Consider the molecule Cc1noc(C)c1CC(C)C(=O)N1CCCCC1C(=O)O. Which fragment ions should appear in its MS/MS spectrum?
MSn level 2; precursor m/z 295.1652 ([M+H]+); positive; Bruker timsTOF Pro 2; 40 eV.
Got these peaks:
68.0514 3 = C4H6N+; 79.0553 3 = C6H7+; 81.0585 4 = C5H7N+; 84.0819 100 = C5H10N+; 94.0658 3 = C6H8N+; 95.0737 5 = C6H9N+; 96.0819 27 = C6H10N+; 97.0655 2 = C6H9O+; 110.0610 41 = C6H8NO+; 130.0870 43 = C6H12NO2+; 138.0920 37 = C8H12NO+; 184.0973 7 = C9H14NO3+
Ion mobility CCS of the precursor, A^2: 164.6
